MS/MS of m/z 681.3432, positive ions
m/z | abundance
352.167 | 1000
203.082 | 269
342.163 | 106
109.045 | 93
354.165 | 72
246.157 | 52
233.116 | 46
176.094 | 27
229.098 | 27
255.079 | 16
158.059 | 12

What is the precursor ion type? [2M+Na]+. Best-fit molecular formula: C15H27N3O3S. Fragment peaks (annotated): 246.157 C12H21N3NaO+. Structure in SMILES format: C#CC(NC(=O)NC1CCN(S(=O)(=O)C(C)C)CC1)C(C)C. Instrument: Bruker timsTOF Pro 2. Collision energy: 60 eV. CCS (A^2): 251.7.
